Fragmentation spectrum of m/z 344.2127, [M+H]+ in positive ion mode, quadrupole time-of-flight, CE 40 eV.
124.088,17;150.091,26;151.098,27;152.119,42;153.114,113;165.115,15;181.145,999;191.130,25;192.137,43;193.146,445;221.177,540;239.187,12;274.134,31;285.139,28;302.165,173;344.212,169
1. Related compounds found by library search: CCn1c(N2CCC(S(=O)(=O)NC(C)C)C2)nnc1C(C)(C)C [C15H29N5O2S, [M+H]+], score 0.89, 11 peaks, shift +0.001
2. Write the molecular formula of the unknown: C15H29N5O2S
3. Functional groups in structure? sulfonamide, pyrrolidine
4. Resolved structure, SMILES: CCCCc1nnc(N2CCC(S(=O)(=O)NC(C)C)C2)n1CC
